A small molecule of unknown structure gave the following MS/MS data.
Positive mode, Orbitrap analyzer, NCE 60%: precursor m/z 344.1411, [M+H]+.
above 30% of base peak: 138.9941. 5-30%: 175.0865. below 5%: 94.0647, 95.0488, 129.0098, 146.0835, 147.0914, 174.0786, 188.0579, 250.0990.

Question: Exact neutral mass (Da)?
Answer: 343.1339
Question: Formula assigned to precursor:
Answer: C20H23ClNO2+
Question: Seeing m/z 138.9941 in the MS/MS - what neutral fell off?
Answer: C13H19NO
Question: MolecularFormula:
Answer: C20H22ClNO2
Question: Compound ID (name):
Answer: 1-(4-chlorobenzoyl)-4-(2-phenoxyethyl)piperidine
Question: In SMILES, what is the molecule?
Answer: C(CC1CCN(C(=O)c2ccc(Cl)cc2)CC1)Oc1ccccc1
